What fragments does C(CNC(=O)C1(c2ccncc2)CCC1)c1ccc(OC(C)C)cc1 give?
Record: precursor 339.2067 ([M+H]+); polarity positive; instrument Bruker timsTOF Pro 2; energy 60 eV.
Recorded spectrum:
s (30-100%): 106.066 [C7H8N+] 121.066 [C8H9O+] 132.082 [C9H10N+] 134.061 [C8H8NO+]. m (5-30%): 77.039 [C6H5+] 91.055 [C7H7+] 103.055 [C8H7+] 104.050 [C7H6N+] 105.058 [C7H7N+] 117.058 [C8H7N+] 130.066 [C9H8N+].
